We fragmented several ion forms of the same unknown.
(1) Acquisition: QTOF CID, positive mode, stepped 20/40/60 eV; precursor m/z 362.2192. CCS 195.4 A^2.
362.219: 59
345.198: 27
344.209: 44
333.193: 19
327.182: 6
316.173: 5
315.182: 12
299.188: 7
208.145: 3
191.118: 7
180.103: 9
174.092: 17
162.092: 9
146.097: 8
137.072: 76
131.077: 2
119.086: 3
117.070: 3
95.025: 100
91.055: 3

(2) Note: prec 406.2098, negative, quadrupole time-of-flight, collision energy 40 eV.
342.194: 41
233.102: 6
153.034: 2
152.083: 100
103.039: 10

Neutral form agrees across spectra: 361.2119 from 362.2192 as [M+H]+; 361.2116 from 406.2098 as [M+HCOO]-.
Composition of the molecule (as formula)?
C18H27N5O3
Fragment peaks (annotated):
from the [M+H]+ precursor, 344.209 C18H26N5O2+, 333.193 C17H25N4O3+, 174.092 C11H12NO+, 137.072 C7H9N2O+, 95.025 C4H3N2O+
Connectivity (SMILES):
CC(C)n1cc(C(=O)NCC23CC(C(N)=O)(C2)C2(CCNCC2)O3)cn1
